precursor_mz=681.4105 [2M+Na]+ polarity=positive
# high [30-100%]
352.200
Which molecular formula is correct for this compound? C19H27N3O2. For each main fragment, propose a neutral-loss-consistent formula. 352.200 C19H27N3NaO2+. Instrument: Bruker timsTOF Pro 2. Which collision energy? 20 eV. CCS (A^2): 267.8.
